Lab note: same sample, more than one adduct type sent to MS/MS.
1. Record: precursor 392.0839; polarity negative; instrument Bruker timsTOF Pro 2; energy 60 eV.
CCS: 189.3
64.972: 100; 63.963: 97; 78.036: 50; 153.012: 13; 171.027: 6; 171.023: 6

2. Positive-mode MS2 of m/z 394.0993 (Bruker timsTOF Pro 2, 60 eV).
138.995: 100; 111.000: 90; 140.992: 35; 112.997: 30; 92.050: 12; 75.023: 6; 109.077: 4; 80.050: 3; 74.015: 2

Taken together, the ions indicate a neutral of 393.0912 from 392.0839 as [M-H]-; 393.0920 from 394.0993 as [M+H]+.
FORMULA	C18H20ClN3O3S
FRAGMENTS	from the [M+H]+ precursor, 138.995 C7H4ClO+, 111.000 C6H4Cl+, 109.077 C6H9N2+, 92.050 C6H6N+, 75.023 C6H3+
SMILES	O=C(c1cccc(Cl)c1)N1CCCC(S(=O)(=O)NCc2cccnc2)C1
